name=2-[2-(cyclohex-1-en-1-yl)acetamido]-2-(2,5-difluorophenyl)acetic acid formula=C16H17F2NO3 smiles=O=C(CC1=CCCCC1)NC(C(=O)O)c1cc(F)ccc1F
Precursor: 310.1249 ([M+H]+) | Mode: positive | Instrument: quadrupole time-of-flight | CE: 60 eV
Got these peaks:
strong (>30%): 95.0297 [C6H4F+] 95.0858 [C7H11+] 115.0356 [C6H5F2+] 142.0465 [C7H6F2N+]
medium (5-30%): 67.0548 [C5H7+] 75.0234 [C6H3+] 77.0390 [C6H5+] 79.0548 81.0702 [C6H9+] 91.0545 [C7H7+] 93.0702 [C7H9+] 143.0306 [C7H5F2O+]
weak (<5%): 65.0393 80.0621 [C6H8+] 123.0242 [C7H4FO+] 123.0350
Collision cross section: 171.3
